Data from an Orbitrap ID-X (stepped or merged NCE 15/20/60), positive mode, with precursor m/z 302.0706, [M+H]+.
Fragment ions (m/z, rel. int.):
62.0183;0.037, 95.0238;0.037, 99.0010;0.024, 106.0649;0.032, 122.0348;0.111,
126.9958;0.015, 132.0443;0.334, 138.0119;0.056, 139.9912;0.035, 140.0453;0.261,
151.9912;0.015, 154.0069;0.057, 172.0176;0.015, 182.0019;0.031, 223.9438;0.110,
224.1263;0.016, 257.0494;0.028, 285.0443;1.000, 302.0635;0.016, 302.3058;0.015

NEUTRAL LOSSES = H3N (ammonia) to 285.0443
FORMULA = C13H11N5O2S
SMILES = NC(=O)CSc1nc2[nH]ncc2c(=O)n1-c1ccccc1
